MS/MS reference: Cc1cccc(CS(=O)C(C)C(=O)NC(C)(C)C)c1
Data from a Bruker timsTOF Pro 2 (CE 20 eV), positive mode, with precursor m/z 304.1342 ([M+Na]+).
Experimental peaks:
150.0900:15 151.0974:35 177.0348:10 199.0643:100 201.0607:6 304.1344:36
